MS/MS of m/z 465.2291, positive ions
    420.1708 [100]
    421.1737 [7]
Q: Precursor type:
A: [M+H]+
Q: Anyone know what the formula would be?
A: C29H28N4O2
Q: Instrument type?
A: Orbitrap ID-X
Q: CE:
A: NCE 20%
